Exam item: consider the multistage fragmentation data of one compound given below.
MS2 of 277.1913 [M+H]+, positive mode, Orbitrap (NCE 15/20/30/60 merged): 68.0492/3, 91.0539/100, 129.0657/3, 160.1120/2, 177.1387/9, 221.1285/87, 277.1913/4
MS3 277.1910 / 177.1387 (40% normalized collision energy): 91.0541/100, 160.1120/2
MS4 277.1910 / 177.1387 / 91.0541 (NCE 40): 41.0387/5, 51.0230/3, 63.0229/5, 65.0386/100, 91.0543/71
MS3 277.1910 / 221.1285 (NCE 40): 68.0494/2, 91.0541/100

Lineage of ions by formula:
C16H25N2O2+, minus C5H8O2 gives C11H17N2+, minus C4H10N2 gives C7H7+
C16H25N2O2+, minus C4H8 gives C12H17N2O2+
What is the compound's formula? C16H24N2O2. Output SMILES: CC(C)(C)OC(=O)NC1CCN(Cc2ccccc2)C1.
